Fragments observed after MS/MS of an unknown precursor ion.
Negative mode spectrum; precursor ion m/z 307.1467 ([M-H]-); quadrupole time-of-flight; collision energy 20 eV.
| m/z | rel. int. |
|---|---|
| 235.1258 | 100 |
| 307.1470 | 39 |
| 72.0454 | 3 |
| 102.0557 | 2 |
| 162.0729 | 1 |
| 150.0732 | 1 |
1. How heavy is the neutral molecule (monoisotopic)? 308.1536
2. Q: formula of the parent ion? C16H20FN2O3-
3. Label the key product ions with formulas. 235.1258 C13H16FN2O-; 72.0454 C3H6NO-
4. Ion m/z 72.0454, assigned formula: C3H6NO-
5. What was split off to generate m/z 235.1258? C3H4O2
6. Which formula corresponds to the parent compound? C16H21FN2O3
7. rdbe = 7
8. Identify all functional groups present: carboxylic acid; amide; tertiary amine; benzene ring; pyrrolidine; aryl fluoride
9. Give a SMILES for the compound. CN(CCC(=O)O)C(=O)C1CCCN1Cc1ccc(F)cc1
